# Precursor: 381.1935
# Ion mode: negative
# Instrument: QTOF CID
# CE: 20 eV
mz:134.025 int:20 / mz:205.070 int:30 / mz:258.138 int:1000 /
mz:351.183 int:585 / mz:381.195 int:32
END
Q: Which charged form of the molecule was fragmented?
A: [M-H]-
Q: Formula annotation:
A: C21H26N4O3
Q: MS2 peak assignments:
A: 351.183 C20H23N4O2-; 258.138 C15H18N2O2-
Q: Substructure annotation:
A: amide; secondary amine; benzene ring; piperidine; pyrrolidine
Q: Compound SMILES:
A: O=C(CC1CC2CCC(C1)N2)Nc1ccc(OCc2noc(C3CC3)n2)cc1
